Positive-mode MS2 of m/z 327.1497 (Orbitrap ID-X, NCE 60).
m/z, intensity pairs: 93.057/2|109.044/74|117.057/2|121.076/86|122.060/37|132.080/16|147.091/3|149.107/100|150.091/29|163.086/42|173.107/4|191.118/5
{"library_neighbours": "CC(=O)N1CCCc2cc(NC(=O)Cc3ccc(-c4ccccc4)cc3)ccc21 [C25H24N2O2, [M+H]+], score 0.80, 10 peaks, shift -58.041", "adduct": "[M+H]+", "formula": "C19H19FN2O2", "fragments": "191.118 C11H15N2O+, 173.107 C11H13N2+, 163.086 C9H11N2O+, 150.091 C9H12NO+, 149.107 C9H13N2+, 132.080 C9H10N+, 121.076 C7H9N2+, 109.044 C7H6F+", "diagnostic_ions": "109.044 = fluorobenzyl", "smiles": "CC(=O)Nc1cccc2c1CCCN2C(=O)Cc1cccc(F)c1"}
